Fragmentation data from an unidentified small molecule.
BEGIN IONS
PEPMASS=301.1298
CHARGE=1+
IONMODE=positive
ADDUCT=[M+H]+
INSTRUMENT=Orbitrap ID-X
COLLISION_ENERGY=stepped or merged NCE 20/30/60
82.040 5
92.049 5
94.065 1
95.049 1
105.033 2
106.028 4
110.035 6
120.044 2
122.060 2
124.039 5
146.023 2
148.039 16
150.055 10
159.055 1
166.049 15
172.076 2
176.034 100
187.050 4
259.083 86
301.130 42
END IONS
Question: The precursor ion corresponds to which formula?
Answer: C15H17N4O3+
Question: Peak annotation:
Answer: 259.083 C12H11N4O3+; 176.034 C9H6NO3+; 150.055 C8H8NO2+; 148.039 C8H6NO2+; 110.035 C4H4N3O+; 106.028 C6H4NO+; 92.049 C6H6N+; 82.040 C3H4N3+
Question: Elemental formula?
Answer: C15H16N4O3
Question: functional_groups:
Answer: amide; lactam; benzene ring; pyrazole
Question: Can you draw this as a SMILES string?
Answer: CC(C)n1cc(NC(=O)c2ccc3c(c2)NC(=O)CO3)cn1
